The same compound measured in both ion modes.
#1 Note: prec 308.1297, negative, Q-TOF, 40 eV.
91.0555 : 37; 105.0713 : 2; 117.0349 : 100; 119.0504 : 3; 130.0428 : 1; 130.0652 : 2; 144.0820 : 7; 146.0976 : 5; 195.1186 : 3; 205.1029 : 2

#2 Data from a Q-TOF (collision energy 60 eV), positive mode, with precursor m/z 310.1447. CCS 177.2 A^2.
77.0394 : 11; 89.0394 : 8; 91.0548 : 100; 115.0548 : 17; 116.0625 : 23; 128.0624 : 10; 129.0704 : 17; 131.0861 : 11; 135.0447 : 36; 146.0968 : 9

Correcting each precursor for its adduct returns 309.1370 from 308.1297 as [M-H]-, 309.1374 from 310.1447 as [M+H]+.
1. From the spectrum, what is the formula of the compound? C19H19NO3
2. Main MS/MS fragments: from the [M-H]- precursor, 146.0976 C10H12N-, 144.0820 C10H10N-, 117.0349 C8H5O-, 91.0555 C7H7-
3. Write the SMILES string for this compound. CC1Cc2ccccc2CN1C(=O)Cc1cccc(C(=O)O)c1
